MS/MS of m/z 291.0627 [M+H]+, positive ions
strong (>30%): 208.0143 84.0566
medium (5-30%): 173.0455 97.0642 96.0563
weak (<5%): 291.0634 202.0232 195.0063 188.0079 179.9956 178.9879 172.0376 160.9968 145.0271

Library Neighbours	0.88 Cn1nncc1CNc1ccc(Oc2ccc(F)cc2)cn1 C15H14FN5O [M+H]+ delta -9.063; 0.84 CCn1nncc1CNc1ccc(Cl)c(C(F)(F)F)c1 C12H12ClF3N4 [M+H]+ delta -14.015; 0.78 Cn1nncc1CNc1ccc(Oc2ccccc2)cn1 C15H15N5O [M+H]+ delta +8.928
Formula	C11H10ClF3N4
Precursor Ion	C11H11ClF3N4+
Fragments	208.0143 C8H6ClF3N+; 97.0642 C4H7N3+; 84.0566 C3H6N3+
Smiles	Cn1nncc1CNc1ccc(Cl)c(C(F)(F)F)c1
Instrument	Bruker timsTOF Pro 2
Collision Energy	40 eV
Ccs	162.9
